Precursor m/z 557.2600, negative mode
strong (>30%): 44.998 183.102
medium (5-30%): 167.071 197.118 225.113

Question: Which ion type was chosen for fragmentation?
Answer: [M+HCOO]-
Question: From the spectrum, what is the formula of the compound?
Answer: C26H40O10
Question: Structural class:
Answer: Lipids and lipid-like molecules / Saccharolipids
Question: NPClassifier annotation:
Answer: Terpenoids / Sesquiterpenoids
Question: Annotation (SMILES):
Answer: C1(C(C)(C)O)CC=C(C(=O)OC2OC(COC(=O)C3=CCC(C(C)(C)O)CC3)C(O)C(O)C2O)CC1
Question: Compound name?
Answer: Cuniloside B
Question: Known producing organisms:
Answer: Eucalyptus globulus, Eucalyptus polybractea, Eucalyptus froggattii, Eucalyptus cypellocarpa and 1 more
Question: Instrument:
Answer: Orbitrap ID-X
Question: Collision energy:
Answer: 30% (normalized)
